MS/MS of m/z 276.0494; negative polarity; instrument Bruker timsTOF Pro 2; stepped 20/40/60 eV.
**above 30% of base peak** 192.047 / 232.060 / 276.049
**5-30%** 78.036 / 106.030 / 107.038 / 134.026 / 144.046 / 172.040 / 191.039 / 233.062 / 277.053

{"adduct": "[M-H]-", "candidate_formulas": "C11H10F3NO4 (+1.7 ppm), C8H12ClN5O4 (-4.0 ppm), C11H13F2NO3S (-6.3 ppm), C13H11NO6 (-7.1 ppm), C6H13F2N3O5S (+8.2 ppm); 38 CHNOPSFCl formulas within 10 ppm", "formula": "C11H10F3NO4", "fragments": "232.060 C10H9F3NO2-, 192.047 C10H7FNO2-, 191.039 C10H6FNO2-", "groups": "carboxylic acid; amide; phenol; benzene ring; trifluoromethyl", "smiles": "c1(O)ccc(NC(=O)C(C)C(F)(F)F)cc1C(=O)O", "name": "2-hydroxy-5-(3,3,3-trifluoro-2-methylpropanamido)benzoic acid"}
